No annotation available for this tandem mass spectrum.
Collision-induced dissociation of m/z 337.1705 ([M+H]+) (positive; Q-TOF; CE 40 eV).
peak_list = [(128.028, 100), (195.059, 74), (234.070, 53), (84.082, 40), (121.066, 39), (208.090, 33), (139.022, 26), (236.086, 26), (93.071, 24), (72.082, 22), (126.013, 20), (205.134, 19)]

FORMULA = C16H24N4O2S
SMILES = COCc1nsc(N2CCC3(CC2)CC3C(=O)N2CCCC2)n1
